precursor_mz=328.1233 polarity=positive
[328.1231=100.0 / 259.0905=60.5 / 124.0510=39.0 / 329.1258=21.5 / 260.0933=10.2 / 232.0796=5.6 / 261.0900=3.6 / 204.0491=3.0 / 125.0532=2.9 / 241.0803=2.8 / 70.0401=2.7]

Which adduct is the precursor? [M+H]+. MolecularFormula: C16H17N5OS. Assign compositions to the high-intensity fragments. 259.0905 C14H15N2OS+; 124.0510 C5H6N3O+. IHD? 11. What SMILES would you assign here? O=C(CCn1cncn1)Nc1nc2c3c(ccc2s1)CCCC3. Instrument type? Bruker timsTOF Pro 2. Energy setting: 20 eV. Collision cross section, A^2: 172.7.
